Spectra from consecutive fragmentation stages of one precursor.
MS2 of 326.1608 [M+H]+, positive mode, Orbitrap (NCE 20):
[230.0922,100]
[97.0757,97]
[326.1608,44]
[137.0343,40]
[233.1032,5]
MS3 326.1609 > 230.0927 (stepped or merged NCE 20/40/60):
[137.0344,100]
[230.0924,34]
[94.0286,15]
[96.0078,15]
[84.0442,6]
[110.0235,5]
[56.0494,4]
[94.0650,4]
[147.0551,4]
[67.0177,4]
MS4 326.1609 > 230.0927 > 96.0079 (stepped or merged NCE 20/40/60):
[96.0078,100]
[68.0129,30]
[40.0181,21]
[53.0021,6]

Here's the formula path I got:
C17H20N5O2+ -(C5H8N2)-> C12H12N3O2+
Formula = C17H19N5O2
Smiles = CC1=C(C(=O)Nc2ccccc2)C(c2cn(C)nc2C)NC(=O)N1
Name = 4-(1,3-dimethyl-1H-pyrazol-4-yl)-6-methyl-2-oxo-N-phenyl-1,2,3,4-tetrahydro-5-pyrimidinecarboxamide
